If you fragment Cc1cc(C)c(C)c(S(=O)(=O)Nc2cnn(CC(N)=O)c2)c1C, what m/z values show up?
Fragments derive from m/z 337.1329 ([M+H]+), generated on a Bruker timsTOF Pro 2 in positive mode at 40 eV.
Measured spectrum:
peak_list = {82.0526: (10, "C4H6N2+"), 83.0479: 15, 84.0556: (14, "C3H6N3+"), 85.0398: 25, 94.0402: (77, "C4H4N3+"), 111.0671: (100, "C4H7N4+"), 133.1018: (11, "C10H13+"), 139.0618: (16, "C5H7N4O+")}
Collision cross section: 184.4
